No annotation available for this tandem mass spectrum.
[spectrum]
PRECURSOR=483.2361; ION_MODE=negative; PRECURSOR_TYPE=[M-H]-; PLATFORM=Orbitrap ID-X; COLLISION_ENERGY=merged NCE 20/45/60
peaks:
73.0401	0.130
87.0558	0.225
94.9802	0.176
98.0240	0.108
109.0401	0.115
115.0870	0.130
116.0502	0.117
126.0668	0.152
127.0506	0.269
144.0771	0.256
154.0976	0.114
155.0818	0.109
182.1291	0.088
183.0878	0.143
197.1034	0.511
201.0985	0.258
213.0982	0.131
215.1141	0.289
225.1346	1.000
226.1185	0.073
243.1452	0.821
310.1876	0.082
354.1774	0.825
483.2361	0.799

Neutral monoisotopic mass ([M-H]-): 483.2361 + 1.0073 = 484.2434 Da
Mass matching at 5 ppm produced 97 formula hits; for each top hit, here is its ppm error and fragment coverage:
C24H32N6O5 -0.1 ppm, 97%
C15H34FN10O5P -0.3 ppm, 100%
C20H36F3N4O4P +1.5 ppm, 100%
C19H35F3N6O3S -2.0 ppm, 100%
Coverage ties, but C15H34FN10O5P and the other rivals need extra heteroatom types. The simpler C24H32N6O5 is right (-0.1 ppm; RDBE 12).
Which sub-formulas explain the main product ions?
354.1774 C15H24N5O5-, loss of C9H7N
310.1876 C14H24N5O3-, loss of C10H7NO2
116.0502 C8H6N-, loss of C16H25N5O5
Assign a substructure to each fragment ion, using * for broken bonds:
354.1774 *C1NC(=O)C(C)NC(=O)C(C(C)C)NC(=O)CNC(=O)C(C)NC1=O
116.0502 *c1c[nH]c2ccccc12
Thus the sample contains Segetalin b (C24H32N6O5), drawn as CC1NC(=O)C(Cc2c[nH]c3ccccc23)NC(=O)C(C)NC(=O)C(C(C)C)NC(=O)CNC1=O.
Origin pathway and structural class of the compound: Amino acids and Peptides > Oligopeptides
Natural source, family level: Caryophyllaceae
